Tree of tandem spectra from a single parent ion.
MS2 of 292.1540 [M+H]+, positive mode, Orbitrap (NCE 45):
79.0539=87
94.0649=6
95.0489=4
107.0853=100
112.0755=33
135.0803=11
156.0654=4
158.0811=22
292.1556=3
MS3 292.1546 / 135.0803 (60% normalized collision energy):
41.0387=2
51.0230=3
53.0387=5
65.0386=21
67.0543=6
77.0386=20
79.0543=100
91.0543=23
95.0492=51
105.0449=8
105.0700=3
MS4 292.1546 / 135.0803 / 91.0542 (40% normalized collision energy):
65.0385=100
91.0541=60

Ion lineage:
C16H22NO4+, minus C7H11NO3 gives C9H11O+, minus C2H4O gives C7H7+
Question: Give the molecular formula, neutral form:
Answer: C16H21NO4
Question: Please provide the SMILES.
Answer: O=C(O)C1CC2OCCC2N1C(=O)C1CC2C=CC1CC2
